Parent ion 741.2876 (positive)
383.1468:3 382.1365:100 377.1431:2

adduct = [2M+Na]+
formula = C18H21N3O5
instrument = Bruker timsTOF Pro 2
collision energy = 20 eV
ccs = 256.7
